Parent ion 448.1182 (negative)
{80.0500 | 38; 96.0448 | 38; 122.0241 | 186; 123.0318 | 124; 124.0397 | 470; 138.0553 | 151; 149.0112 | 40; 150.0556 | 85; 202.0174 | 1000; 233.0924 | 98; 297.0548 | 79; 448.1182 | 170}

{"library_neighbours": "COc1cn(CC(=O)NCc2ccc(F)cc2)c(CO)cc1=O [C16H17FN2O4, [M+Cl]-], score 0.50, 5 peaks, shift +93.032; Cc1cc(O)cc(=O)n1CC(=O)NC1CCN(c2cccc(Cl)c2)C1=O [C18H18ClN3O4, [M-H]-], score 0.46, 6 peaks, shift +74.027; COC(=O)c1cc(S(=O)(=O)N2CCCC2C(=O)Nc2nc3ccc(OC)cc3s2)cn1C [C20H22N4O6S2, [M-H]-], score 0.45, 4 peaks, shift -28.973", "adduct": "[M-H]-", "formula": "C20H23N3O7S", "smiles": "COC(=O)c1cc(S(=O)(=O)N2CCCC2C(=O)Nc2ccc3c(c2)OCCO3)cn1C", "instrument": "Orbitrap ID-X", "collision_energy": "NCE 20/30/60 merged"}
